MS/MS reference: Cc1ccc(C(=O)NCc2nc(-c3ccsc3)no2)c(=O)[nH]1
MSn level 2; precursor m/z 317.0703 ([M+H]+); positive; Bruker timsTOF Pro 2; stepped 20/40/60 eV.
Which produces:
major (over 30%): 136.0398 [C7H6NO2+]
moderate (5 to 30%): 165.0664 [C8H9N2O2+], 108.0448 [C6H6NO+], 80.0496 [C5H6N+]
minor (up to 5%): 317.0693 [C14H13N4O3S+]
Collision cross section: 172.9
